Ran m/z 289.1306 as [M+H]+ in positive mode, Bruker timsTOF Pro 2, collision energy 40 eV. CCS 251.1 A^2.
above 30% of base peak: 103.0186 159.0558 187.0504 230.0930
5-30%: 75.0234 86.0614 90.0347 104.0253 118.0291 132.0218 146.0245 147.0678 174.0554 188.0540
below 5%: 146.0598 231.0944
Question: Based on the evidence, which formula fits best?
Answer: C14H16N4O3
Question: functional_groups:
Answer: amide, benzene ring
Question: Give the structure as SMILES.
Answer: CC(=O)NCCNC(=O)c1ccc(-c2nc(C)no2)cc1
